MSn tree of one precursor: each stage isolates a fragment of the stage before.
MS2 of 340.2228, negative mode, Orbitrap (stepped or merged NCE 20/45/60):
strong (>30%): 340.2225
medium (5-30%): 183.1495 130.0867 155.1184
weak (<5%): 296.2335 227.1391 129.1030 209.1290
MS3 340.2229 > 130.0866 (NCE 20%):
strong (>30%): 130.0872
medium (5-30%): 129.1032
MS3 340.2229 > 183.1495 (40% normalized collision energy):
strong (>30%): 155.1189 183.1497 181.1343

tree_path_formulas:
C17H30N3O4- -(C11H18N2O2)-> C6H12NO2-
C17H30N3O4- -(C7H11NO3)-> C10H19N2O-
{"adduct": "[M-H]-", "formula": "C17H31N3O4", "smiles": "CCC(C)C(N)C(=O)N1CCCC1C(=O)NC(C(=O)O)C(C)CC", "name": "diprotin A", "reported_from": "Bacillus cereus"}
